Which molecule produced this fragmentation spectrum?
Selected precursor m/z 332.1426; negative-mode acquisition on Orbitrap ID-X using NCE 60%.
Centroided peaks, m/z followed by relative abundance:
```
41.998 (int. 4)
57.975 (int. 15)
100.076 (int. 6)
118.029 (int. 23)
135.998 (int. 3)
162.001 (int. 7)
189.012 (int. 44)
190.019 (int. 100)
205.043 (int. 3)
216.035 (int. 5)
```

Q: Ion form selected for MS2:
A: [M-H]-
Q: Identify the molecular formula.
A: C17H23N3O2S
Q: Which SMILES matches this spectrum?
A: COc1ccc(-c2cnc(SCCNC(=O)C(C)(C)C)[nH]2)cc1
